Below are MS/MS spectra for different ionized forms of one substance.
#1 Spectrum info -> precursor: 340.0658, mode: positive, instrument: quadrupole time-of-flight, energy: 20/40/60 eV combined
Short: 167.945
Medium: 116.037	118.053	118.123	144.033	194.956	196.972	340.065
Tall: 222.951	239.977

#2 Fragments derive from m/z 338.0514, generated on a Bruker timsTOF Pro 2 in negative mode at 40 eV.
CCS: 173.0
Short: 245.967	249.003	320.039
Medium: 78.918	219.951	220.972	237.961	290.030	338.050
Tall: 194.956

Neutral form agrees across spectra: 339.0585 from 340.0658 as [M+H]+; 339.0587 from 338.0514 as [M-H]-.
formula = C14H18BrN3O2
fragments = from the [M-H]- precursor, 290.030 C13H13BrN3-, 237.961 C8H5BrN3O-, 219.951 C8H3BrN3-, 194.956 C7H4BrN2-, 78.918 Br-
smiles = CCCC(C)(CO)NC(=O)c1c[nH]c2ncc(Br)cc12
